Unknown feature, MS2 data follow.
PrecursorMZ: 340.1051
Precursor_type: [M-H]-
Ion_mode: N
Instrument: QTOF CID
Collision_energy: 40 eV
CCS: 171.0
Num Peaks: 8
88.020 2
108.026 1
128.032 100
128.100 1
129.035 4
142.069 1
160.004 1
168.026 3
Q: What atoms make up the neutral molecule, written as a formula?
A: C14H17F2N5OS
Q: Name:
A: 2-{[(1-butyl-1H-1,2,3,4-tetrazol-5-yl)methyl]sulfanyl}-N-(3,4-difluorophenyl)acetamide
Q: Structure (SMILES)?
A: CCCCn1nnnc1CSCC(=O)Nc1ccc(F)c(F)c1
